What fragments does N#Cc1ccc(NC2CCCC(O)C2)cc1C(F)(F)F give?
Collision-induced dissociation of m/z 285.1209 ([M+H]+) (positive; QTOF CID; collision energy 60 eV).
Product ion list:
**+++ (> 30 %)** 167.0421 [C8H5F2N2+], 79.0543 [C6H7+], 81.0697 [C6H9+]
**++ (5–30 %)** 155.0611, 150.0155 [C8H2F2N+], 170.0219 [C8H3F3N+], 140.0311 [C7H4F2N+], 77.0384 [C6H5+], 118.0526 [C7H6N2+], 117.0448 [C7H5N2+], 120.0246, 90.0336, 199.0488 [C9H6F3N2+], 147.0362, 205.0582, 127.0291 [C8H3N2+]
**+ (≤ 5 %)** 204.0505, 113.0198, 152.0308 [C8H4F2N+], 102.0331 [C7H4N+]
